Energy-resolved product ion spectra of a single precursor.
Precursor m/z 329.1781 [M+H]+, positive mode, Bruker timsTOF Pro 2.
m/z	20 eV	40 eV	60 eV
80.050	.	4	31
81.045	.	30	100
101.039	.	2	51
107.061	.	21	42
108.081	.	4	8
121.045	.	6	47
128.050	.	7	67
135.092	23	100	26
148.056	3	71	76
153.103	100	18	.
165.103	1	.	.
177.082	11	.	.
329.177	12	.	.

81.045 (C4H5N2+) becomes the base peak at high energy, while 153.103 (C8H13N2O+) holds that role at low energy.
{"fragments": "177.082 C10H10FN2+; 153.103 C8H13N2O+; 148.056 C9H7FN+; 135.092 C8H11N2+; 128.050 C9H6N+; 121.045 C8H6F+; 107.061 C6H7N2+; 101.039 C8H5+", "formula": "C18H21FN4O", "smiles": "O1CCCC(CNC(C)c2ccc(C#N)c(F)c2)C1c1ccn[nH]1"}
